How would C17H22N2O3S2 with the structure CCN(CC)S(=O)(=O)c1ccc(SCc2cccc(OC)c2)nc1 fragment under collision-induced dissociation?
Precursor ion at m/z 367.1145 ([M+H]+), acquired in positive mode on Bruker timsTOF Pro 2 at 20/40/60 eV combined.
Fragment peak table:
+++ > 30 %: 121.065 [C8H9O+]
++ 5–30 %: 91.055 [C7H7+]; 367.115 [C17H23N2O3S2+]; 77.039 [C6H5+]
+ ≤ 5 %: 78.047 [C6H6+]; 106.042 [C7H6O+]
Collision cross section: 185.2
